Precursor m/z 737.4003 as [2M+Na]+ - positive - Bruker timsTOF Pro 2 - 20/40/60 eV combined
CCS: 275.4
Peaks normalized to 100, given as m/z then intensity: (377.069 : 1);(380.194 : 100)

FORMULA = C20H27N3O3
FRAGMENTS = 380.194 C20H27N3NaO3+
